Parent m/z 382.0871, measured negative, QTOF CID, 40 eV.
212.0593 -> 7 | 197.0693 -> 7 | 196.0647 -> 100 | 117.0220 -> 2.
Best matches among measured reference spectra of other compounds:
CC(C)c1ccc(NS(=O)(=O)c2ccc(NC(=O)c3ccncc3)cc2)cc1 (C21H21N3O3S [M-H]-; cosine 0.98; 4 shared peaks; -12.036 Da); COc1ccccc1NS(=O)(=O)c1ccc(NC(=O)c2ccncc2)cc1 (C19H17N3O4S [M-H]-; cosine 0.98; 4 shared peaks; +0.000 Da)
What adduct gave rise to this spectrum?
[M-H]-
What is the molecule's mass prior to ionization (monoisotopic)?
383.0940
Molecular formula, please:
C19H17N3O4S
What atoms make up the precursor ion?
C19H16N3O4S-
Degrees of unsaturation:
13
Compound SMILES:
COc1cccc(NS(=O)(=O)c2ccc(NC(=O)c3ccncc3)cc2)c1
